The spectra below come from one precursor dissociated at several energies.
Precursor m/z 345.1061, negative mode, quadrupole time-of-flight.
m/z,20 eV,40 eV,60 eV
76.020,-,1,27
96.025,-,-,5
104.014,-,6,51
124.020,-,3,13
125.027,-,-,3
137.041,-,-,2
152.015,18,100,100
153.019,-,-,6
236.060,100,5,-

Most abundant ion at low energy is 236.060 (C11H9FN2O3-); at high energy it is 152.015 (C7H3FNO2-).
- What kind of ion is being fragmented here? [M-H]-
- Which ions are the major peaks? 236.060 C11H9FN2O3-; 152.015 C7H3FNO2-; 124.020 C6H3FNO-; 104.014 C6H2NO-
- MolecularFormula: C18H16F2N2O3
- Deduced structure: O=C1CCC(C(=O)Nc2ccc(OCc3cccc(F)c3)c(F)c2)N1
